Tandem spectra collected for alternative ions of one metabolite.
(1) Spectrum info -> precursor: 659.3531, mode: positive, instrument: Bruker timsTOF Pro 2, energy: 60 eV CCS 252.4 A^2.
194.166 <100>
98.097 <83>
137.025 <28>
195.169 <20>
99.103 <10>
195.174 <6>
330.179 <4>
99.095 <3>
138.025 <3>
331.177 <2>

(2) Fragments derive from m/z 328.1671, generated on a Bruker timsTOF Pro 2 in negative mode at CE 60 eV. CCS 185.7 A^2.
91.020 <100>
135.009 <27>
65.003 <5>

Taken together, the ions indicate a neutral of 329.1729 from 659.3531 as [2M+H]+, 329.1744 from 328.1671 as [M-H]-.
FORMULA: C18H23N3O3
FRAGMENTS: from the [M-H]- precursor, 135.009 C7H3O3-, 91.020 C6H3O-, 65.003 C4HO-
SMILES: Cc1cc(C)n(CC2CCN(C(=O)c3c(O)cccc3O)CC2)n1
